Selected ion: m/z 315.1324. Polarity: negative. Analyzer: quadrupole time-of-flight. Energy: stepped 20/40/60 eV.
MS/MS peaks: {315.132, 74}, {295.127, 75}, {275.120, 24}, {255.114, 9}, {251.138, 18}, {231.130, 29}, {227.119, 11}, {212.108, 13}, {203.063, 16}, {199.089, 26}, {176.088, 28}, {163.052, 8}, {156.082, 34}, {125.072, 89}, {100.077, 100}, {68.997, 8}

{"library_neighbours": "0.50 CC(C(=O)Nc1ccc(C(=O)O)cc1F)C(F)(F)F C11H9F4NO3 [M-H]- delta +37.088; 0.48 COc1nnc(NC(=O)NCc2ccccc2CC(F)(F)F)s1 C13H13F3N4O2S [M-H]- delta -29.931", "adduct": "[M-H]-", "formula": "C15H19F3N2O2", "fragments": "295.127 C15H17F2N2O2-; 275.120 C15H16FN2O2-; 231.130 C14H16FN2-; 212.108 C14H14NO-; 203.063 C11H8FN2O-; 199.089 C9H12FN2O2-; 125.072 C6H9N2O-; 100.077 C5H10NO-", "rdbe": "6", "smiles": "CCC1(O)CN(C(=O)NC(Cc2ccccc2)C(F)(F)F)C1"}
